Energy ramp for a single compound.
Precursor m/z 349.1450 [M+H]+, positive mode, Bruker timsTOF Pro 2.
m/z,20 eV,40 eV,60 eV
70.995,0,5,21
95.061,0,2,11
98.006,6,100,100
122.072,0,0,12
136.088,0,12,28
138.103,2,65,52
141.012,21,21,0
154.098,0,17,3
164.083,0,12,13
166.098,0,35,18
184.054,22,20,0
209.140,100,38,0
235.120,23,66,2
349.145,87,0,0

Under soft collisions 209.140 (C10H17N4O+) leads; under hard collisions 98.006 (C4H4NS+) leads.
Q: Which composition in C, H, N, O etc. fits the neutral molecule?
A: C15H20N6O2S
Q: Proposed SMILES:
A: CN(C)c1nccc(C2CN(C(=O)NCc3cscn3)CCO2)n1
